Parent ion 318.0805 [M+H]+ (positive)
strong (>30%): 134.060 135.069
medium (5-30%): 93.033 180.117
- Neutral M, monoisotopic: 317.0722
- Formula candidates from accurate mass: C9H21ClN3O3PS (+0.8 ppm), C18H17Cl2N (-1.8 ppm), C16H15NO4S (+3.3 ppm), C13H13F2NO6 (+6.7 ppm), C12H17FN3O2PS (-9.7 ppm); 55 CHNOPSFCl formulas within 10 ppm
- Neutral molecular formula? C16H15NO4S
- Ion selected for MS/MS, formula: C16H16NO4S+
- 2D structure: O=S(=O)(c1ccc2c(c1)CCO2)N1CCOc2ccccc21
- Which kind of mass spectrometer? Bruker timsTOF Pro 2
- Collision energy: 20 eV
- CCS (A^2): 239.6
